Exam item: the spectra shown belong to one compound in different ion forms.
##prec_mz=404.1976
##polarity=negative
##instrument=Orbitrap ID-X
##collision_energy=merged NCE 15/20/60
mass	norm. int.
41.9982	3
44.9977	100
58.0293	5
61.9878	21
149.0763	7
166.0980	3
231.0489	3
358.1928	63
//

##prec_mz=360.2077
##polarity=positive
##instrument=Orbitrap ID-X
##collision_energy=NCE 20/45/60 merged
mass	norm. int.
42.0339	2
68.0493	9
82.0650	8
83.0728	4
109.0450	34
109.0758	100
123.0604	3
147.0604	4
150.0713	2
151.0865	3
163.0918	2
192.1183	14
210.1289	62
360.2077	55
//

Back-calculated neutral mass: 359.1994 from 404.1976 as [M+HCOO]-; 359.2004 from 360.2077 as [M+H]+.
- Molecular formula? C20H26FN3O2
- Top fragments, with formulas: from the [M+HCOO]- precursor, 358.1928 C20H25FN3O2-, 166.0980 C8H12N3O-, 149.0763 C10H10F-, 58.0293 C2H4NO-
- Structure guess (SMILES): Cc1n[nH]c(C)c1CCC(=O)N1CCC(CO)(Cc2ccc(F)cc2)C1
